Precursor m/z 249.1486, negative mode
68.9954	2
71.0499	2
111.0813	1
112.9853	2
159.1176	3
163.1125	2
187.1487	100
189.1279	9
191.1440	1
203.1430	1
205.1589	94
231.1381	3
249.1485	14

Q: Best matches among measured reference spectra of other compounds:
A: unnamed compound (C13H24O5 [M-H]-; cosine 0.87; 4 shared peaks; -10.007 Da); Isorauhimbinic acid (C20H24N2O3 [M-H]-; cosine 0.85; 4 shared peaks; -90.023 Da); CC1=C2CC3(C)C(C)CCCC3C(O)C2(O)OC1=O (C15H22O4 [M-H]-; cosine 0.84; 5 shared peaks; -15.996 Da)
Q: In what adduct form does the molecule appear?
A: [M-H]-
Q: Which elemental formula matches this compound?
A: C15H22O3
Q: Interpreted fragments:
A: 205.1589 C14H21O-, 189.1279 C13H17O-, 187.1487 C14H19-
Q: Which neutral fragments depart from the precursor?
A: CO2 (carbon dioxide) to 205.1589
Q: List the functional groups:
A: carboxylic acid; alcohol
Q: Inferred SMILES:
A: CC1CCC2C(C(=O)O)=CC3(O)CC(C)(C)CC123
Q: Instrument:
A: Orbitrap ID-X
Q: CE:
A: 45% (normalized)
